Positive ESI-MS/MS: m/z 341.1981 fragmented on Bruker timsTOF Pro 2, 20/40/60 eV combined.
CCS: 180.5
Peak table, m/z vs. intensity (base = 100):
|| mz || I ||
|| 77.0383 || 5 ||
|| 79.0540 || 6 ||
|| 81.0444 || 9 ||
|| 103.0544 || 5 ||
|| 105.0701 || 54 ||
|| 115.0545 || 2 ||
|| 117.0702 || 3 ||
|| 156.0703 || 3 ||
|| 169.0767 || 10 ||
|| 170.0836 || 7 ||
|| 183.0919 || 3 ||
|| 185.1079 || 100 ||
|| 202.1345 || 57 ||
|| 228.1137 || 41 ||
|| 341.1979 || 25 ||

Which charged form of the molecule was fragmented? [M+H]+
So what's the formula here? C19H24N4O2
Top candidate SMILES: O=C(NCc1nccn1CCc1ccccc1)NC1CC2CCC1O2
